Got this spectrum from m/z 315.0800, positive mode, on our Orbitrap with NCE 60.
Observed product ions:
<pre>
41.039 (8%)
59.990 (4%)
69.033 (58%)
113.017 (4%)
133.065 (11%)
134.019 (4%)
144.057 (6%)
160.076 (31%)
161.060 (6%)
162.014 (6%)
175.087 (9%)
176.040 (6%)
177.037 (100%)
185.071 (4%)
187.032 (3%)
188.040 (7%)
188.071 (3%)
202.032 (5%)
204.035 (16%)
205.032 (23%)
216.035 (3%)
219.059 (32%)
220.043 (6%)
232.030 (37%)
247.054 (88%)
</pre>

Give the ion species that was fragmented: [M+H]+
Neutral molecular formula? C16H14N2O3S
Putative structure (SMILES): COc1ccc2oc(-c3csc(NC(=O)C4CC4)n3)cc2c1
